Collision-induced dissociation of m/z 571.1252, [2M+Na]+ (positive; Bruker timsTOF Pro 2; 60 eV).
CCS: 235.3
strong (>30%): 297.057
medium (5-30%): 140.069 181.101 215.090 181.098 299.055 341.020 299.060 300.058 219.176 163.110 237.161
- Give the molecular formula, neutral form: C12H13ClF2N2O
- List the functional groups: amide, pyridine, aryl chloride
- Proposed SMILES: O=C(Nc1ncccc1Cl)C1CCC(F)(F)CC1
